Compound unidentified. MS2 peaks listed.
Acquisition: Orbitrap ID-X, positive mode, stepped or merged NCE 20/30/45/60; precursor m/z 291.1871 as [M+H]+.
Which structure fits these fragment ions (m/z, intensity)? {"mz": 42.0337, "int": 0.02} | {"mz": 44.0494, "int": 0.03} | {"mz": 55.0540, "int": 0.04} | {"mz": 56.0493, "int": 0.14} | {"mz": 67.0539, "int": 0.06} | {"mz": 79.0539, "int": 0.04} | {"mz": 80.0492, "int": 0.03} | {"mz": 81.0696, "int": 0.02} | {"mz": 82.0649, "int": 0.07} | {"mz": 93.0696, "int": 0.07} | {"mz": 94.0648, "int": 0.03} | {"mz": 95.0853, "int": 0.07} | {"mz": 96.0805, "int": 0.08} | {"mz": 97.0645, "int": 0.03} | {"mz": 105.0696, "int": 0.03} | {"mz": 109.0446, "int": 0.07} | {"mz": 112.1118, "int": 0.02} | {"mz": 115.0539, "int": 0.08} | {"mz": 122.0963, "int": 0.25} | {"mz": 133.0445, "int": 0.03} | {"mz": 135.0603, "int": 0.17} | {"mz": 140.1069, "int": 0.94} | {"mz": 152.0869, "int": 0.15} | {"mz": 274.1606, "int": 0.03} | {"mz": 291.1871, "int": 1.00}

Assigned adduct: [M+H]+. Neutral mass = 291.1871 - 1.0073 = 290.1798 Da.
How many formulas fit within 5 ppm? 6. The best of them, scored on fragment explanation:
C17H23FN2O +1.3 ppm, 100%
C14H24F2N2O2 -2.6 ppm, 79%
C7H21F3N8O +2.7 ppm, 20%
Highest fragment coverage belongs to C17H23FN2O, which deviates by +1.3 ppm and has RDBE 7.
Interpretation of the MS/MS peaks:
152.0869 C9H11FN+, loss of C8H13NO
140.1069 C8H14NO+, loss of C9H10FN
135.0603 C9H8F+, loss of C8H16N2O
122.0963 C8H12N+, loss of C9H12FNO
115.0539 C9H7+, loss of C8H17FN2O
96.0805 C6H10N+, loss of C11H14FNO
56.0493 C3H6N+, loss of C14H18FNO
Suggested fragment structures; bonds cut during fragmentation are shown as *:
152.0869 *NC1CC1c1cccc(F)c1
140.1069 *C(=O)CCC1CCNCC1
135.0603 *C1CC1c1cccc(F)c1
115.0539 *c1cccc(C2CC2*)c1
Our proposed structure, O=C(CCC1CCNCC1)NC1CC1c1cccc(F)c1, matches the formula C17H23FN2O.
